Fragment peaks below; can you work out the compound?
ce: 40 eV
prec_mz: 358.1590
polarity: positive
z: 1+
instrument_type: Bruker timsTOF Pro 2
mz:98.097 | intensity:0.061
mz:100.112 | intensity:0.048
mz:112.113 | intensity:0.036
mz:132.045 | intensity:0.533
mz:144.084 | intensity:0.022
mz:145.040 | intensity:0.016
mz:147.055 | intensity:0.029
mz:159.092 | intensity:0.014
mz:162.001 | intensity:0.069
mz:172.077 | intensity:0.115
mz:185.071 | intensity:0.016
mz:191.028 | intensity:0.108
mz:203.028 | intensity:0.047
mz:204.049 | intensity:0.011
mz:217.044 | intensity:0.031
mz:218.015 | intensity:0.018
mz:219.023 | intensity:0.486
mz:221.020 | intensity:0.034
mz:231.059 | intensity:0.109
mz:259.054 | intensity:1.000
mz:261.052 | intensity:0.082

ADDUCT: [M+H]+
FORMULA: C19H23N3O2S
SMILES: C=CCn1c(SCC(=O)N2CCCC(C)C2)nc2ccccc2c1=O
